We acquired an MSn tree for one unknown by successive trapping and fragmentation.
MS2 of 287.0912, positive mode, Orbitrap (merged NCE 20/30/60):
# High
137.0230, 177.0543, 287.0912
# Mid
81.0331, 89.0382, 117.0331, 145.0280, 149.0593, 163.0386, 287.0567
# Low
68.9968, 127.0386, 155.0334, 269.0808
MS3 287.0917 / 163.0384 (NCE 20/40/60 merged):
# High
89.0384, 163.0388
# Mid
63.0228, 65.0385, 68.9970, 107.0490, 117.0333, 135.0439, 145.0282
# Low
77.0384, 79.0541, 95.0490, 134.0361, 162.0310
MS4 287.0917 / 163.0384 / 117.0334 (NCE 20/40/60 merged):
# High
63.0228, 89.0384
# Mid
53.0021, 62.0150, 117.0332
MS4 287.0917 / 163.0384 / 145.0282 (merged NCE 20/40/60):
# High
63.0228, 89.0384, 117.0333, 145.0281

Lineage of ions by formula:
C16H15O5+, minus C7H8O2 gives C9H7O3+, minus CH2O2 gives C8H5O+
C16H15O5+, minus C7H8O2 gives C9H7O3+, minus H2O gives C9H5O2+
The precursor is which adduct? [M+H]+. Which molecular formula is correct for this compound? C16H14O5. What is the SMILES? COc1cc(C=CC(=O)c2ccc(O)cc2O)ccc1O. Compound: Homobutein.
